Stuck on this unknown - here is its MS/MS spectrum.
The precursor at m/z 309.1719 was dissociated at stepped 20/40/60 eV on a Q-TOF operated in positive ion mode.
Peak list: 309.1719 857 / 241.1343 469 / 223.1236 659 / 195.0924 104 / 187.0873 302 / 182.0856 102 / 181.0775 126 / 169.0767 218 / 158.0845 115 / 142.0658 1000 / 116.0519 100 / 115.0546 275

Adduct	[M+H]+
Formula	C18H20N4O
Smiles	OCc1cc2ccccc2nc1N1CCC(n2cccn2)CC1
Name	{2-[4-(1H-pyrazol-1-yl)piperidin-1-yl]quinolin-3-yl}methanol
